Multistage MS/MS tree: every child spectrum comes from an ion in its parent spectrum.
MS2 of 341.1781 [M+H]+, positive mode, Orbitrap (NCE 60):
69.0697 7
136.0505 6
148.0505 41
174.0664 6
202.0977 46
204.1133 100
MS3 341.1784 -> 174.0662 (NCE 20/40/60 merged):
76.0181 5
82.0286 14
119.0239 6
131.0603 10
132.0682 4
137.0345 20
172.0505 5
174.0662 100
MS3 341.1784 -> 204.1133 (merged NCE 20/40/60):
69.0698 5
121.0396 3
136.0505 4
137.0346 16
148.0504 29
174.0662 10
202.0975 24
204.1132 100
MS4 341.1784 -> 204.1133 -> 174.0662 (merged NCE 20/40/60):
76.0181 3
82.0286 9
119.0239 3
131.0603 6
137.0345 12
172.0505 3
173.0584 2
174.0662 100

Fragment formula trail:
C16H23F2N4O2+ -(C7H15F2NO)-> C9H8N3O+
C16H23F2N4O2+ -(C5H9F2NO)-> C11H14N3O+ -(C2H6)-> C9H8N3O+
{"formula": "C16H22F2N4O2", "smiles": "O=C(Nc1ccc(N2CCCCC2)nc1)N1CCOCC(F)(F)C1"}
